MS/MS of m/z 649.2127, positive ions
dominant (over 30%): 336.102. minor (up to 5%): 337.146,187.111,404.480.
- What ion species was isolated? [2M+Na]+
- Candidate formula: C18H16FNO3
- Degree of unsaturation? 11
- Which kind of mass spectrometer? Bruker timsTOF Pro 2
- Energy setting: 60 eV
- Collision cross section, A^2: 239.8
